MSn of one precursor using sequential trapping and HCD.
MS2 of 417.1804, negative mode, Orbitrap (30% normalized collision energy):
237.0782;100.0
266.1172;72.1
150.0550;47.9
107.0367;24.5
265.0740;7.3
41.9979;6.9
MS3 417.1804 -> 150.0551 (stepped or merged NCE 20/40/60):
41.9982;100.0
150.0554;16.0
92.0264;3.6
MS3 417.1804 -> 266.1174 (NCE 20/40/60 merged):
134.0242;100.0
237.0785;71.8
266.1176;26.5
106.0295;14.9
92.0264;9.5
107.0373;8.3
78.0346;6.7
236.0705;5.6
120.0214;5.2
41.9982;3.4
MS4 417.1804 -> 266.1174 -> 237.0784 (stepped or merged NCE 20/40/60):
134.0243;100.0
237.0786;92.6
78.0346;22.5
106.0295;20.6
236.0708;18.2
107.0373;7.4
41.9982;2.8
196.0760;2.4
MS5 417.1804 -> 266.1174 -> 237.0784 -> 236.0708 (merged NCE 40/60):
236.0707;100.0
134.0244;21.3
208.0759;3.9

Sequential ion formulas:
C25H25N2O4- -(C17H17NO2)-> C8H8NO2-
C25H25N2O4- -(C8H9NO2)-> C17H16NO2- -(C2H5)-> C15H11NO2- -(H)-> C15H10NO2-
- Ionization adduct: [M-H]-
- Elemental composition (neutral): C25H26N2O4
- What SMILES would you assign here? c1(OCC)ccc(NC(=O)C(Cc2ccccc2)NC(=O)c2ccc(OC)cc2)cc1
